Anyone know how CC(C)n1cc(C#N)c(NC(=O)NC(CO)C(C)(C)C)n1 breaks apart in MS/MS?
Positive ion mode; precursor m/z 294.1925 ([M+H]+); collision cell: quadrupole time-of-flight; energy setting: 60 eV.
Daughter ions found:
70.065 4
79.029 2
81.044 2
82.040 4
85.088 4
92.025 6
107.036 35
109.051 100
135.031 89
Collision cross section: 174.7
